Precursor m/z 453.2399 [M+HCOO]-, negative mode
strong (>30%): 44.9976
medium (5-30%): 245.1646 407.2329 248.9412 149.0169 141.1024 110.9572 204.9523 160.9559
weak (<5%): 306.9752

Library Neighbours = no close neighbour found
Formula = C25H32N2O3
Precursor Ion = C26H33N2O5-
Fragments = 407.2329 C25H31N2O3-
Smiles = COc1ccc(CCC(=O)N2CCCC(C)(C(=O)NCc3ccccc3C)C2)cc1
Name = 1-[3-(4-METHOXYPHENYL)PROPANOYL]-3-METHYL-N-[(2-METHYLPHENYL)METHYL]PIPERIDINE-3-CARBOXAMIDE
Instrument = Orbitrap ID-X
Collision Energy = merged NCE 15/20/60
